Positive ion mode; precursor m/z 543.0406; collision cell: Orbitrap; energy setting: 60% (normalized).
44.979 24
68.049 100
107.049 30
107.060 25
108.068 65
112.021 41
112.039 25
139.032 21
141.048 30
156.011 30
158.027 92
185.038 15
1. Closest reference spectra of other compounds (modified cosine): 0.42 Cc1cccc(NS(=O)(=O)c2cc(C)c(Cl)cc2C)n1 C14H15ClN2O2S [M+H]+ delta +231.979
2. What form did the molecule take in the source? [M+H]+
3. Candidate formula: C18H18N6O8S3
4. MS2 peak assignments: 158.027 C6H8NO2S+; 156.011 C6H6NO2S+; 112.021 C5H6NS+; 107.049 C7H7O+; 44.979 CHS+
5. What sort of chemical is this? Organoheterocyclic compounds > Lactams > Beta lactams
6. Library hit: Cefonicid
7. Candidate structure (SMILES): O=C(O)C1=C(CSc2nnnn2CS(=O)(=O)O)CSC2C(NC(=O)C(O)c3ccccc3)C(=O)N12
